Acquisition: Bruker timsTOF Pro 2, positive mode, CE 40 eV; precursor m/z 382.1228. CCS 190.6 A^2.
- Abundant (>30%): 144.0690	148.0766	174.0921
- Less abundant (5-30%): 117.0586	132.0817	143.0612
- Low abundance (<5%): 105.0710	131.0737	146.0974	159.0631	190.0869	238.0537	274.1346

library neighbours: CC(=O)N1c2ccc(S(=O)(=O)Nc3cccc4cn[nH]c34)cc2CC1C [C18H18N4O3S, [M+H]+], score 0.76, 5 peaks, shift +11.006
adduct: [M+H]+
formula: C20H19N3O3S
fragments: 174.0921 C11H12NO+, 148.0766 C9H10NO+, 146.0974 C10H12N+, 144.0690 C9H8N2+, 143.0612 C9H7N2+, 132.0817 C9H10N+, 117.0586 C8H7N+
rdbe: 13
smiles: CC(=O)N1c2ccc(S(=O)(=O)Nc3cccc4cccnc34)cc2CC1C
name: 1-acetyl-2-methyl-N-(quinolin-8-yl)-2,3-dihydro-1H-indole-5-sulfonamide
